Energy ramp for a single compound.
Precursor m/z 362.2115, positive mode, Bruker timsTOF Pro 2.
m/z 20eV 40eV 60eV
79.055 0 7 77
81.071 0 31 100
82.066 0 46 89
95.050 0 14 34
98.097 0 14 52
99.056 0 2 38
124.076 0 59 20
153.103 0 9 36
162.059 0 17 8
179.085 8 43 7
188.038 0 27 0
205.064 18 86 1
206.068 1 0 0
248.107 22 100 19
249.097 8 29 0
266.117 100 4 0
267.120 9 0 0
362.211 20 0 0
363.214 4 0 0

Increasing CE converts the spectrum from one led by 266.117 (C9H20N3O4S+) to one led by 81.071 (C6H9+).
{"adduct": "[M+H]+", "formula": "C16H31N3O4S", "smiles": "NS(=O)(=O)CC1CCN(C(=O)NCCOC2CCCCCC2)CC1", "name": "N-[2-(cycloheptyloxy)ethyl]-4-(sulfamoylmethyl)piperidine-1-carboxamide"}
